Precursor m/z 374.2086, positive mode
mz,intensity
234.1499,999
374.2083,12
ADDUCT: [M+H]+
FORMULA: C20H27N3O4
FRAGMENTS: 234.1499 C14H20NO2+
GROUPS: methoxy; tertiary amine; benzene ring; piperidine
SMILES: COc1ccccc1OCCN1CCCCC1c1nnc(C2CCCO2)o1
NAME: 1-[2-(2-methoxyphenoxy)ethyl]-2-{5-[(2R)-oxolan-2-yl]-1,3,4-oxadiazol-2-yl}piperidine
INSTRUMENT: Bruker timsTOF Pro 2
COLLISION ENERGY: 20 eV
CCS: 187.3
